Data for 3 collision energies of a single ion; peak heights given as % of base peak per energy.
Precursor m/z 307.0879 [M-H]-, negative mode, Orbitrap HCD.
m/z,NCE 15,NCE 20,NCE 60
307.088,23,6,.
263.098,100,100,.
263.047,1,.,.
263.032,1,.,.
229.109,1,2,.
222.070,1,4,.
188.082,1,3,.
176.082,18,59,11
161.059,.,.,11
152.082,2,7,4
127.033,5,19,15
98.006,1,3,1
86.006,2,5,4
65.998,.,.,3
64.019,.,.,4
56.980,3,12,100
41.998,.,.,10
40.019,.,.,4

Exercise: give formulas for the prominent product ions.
263.098 C12H15N4OS-, 127.033 C5H7N2S-, 41.998 CNO-
Formula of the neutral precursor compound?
C13H16N4O3S
2D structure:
Cc1nn(C)c(C)c1C(=O)NCCc1nc(C(=O)O)cs1
